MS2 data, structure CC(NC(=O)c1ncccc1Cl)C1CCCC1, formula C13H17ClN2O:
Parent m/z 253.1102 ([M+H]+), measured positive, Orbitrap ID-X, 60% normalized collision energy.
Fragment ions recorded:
130.0053=100; 55.0540=74; 111.9947=6; 69.0696=3
